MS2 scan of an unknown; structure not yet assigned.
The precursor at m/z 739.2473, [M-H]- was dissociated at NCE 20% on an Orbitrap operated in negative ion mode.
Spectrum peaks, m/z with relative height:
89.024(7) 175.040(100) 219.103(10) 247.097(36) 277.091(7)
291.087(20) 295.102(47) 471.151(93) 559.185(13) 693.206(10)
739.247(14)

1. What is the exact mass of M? 740.2528
2. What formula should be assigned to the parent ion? C34H43O18-
3. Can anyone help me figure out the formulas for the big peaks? 693.206 C32H37O17-; 471.151 C21H27O12-; 295.102 C11H19O9-; 291.087 C15H15O6-; 247.097 C14H15O4-; 219.103 C13H15O3-; 175.040 C10H7O3-; 89.024 C3H5O3-
4. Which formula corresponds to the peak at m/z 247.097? C14H15O4-
5. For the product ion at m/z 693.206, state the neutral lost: C2H6O
6. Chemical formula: C34H44O18
7. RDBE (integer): 13
8. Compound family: Organooxygen compounds / Carbohydrates and carbohydrate conjugates
9. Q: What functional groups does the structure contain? ester, phenol, alcohol, methoxy, glycoside, benzene ring
10. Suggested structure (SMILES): COc1cc(C=CC(=O)OC(C)(C)C(OC2OC(CO)C(O)C(O)C2O)C(=O)OCc2ccc(OC3OC(CO)C(O)C(O)C3O)cc2)ccc1O
